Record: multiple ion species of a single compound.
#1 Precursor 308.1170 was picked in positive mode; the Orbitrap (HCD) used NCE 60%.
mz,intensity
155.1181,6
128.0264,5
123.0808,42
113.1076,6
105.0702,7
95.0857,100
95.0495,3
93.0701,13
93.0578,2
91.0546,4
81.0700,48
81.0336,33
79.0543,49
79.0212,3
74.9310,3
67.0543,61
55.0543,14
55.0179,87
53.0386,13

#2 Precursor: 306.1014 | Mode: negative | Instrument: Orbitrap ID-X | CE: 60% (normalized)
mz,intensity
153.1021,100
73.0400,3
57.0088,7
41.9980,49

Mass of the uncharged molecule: 307.1097 from 308.1170 as [M+H]+; 307.1087 from 306.1014 as [M-H]-.
Q: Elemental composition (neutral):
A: C15H18ClN3O2
Q: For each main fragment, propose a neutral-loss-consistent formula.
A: from the [M-H]- precursor, 57.0088 CHN2O-, 41.9980 CNO-
Q: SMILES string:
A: C1CCC2C(C1)C2C(=O)NNC(=O)Nc1ccc(Cl)cc1
Q: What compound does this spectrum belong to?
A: 2-(bicyclo[4.1.0]hept-7-ylcarbonyl)-N-(4-chlorophenyl)hydrazinecarboxamide
